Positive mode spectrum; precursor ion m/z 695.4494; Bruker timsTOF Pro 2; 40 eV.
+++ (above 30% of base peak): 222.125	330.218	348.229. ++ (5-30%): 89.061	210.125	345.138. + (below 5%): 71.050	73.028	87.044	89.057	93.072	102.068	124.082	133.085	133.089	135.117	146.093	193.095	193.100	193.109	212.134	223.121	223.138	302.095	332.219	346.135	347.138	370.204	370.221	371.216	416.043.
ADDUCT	[2M+H]+
FORMULA	C19H29N3O3
SMILES	Cc1nc(C(C)(C)C)[nH]c(=O)c1C(=O)N1CCC2(O)CCCCC2C1
NAME	5-(4a-hydroxy-decahydroisoquinoline-2-carbonyl)-2-tert-butyl-6-methyl-3,4-dihydropyrimidin-4-one
